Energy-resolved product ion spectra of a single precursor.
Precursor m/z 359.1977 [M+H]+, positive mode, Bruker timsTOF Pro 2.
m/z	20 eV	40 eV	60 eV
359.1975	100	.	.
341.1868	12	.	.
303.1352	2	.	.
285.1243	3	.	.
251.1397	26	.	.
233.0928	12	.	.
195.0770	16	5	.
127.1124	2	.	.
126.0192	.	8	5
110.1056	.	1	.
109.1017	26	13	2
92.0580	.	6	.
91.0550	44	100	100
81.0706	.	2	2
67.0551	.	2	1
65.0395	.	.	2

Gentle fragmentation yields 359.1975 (C20H27N2O4+) as the main ion, while stronger fragmentation makes 91.0550 (C7H7+) the main ion.
1. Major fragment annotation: 341.1868 C20H25N2O3+; 251.1397 C13H19N2O3+; 233.0928 C12H13N2O3+; 195.0770 C9H11N2O3+; 109.1017 C8H13+; 91.0550 C7H7+
2. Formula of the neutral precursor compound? C20H26N2O4
3. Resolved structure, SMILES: COc1cc(C(=O)N(Cc2ccccc2)C2CC(C)(C)OC2(C)C)on1
4. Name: N-benzyl-3-methoxy-N-(2,2,5,5-tetramethyloxolan-3-yl)-1,2-oxazole-5-carboxamide
